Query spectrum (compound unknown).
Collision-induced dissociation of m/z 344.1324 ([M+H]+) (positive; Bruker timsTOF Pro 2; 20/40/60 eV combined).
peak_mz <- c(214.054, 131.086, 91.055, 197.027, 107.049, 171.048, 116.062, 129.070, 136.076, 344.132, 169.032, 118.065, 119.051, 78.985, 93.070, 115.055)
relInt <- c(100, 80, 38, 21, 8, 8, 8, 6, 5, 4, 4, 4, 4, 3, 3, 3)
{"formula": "C19H21NO3S", "smiles": "Cc1ccc(S(C)(=O)=O)cc1C(=O)NC1(C)Cc2ccccc2C1"}
